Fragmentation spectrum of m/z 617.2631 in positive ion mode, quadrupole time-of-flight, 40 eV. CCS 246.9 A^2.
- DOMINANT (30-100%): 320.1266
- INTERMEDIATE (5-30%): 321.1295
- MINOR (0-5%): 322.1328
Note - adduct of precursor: [2M+Na]+. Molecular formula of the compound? C18H19NO3. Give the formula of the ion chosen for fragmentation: C36H38N2NaO6+. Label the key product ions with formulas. 320.1266 C18H19NNaO3+.
